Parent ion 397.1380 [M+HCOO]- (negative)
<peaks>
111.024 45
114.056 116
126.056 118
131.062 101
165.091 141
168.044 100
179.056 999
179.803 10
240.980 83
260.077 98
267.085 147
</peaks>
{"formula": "C16H16N8O2", "precursor_ion": "C17H17N8O4-", "fragments": "179.056 C7H7N4O2-", "smiles": "Cn1c(=O)c2c(ncn2Cc2nnnn2Cc2ccccc2)n(C)c1=O", "name": "7-[(1-benzyl-1H-1,2,3,4-tetrazol-5-yl)methyl]-1,3-dimethyl-2,3,6,7-tetrahydro-1H-purine-2,6-dione", "instrument": "Bruker timsTOF Pro 2", "collision_energy": "40 eV", "ccs": "185.6"}
